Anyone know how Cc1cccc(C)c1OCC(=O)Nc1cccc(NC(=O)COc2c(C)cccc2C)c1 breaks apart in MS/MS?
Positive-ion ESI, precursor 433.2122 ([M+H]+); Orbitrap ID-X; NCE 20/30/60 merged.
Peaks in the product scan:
79.054 8
105.070 43
107.085 7
108.068 10
121.076 16
123.080 10
133.052 15
133.076 14
134.084 10
135.080 53
148.063 6
149.071 23
150.079 7
161.071 21
162.079 42
163.075 8
191.082 7
255.149 5
283.144 100
433.212 8
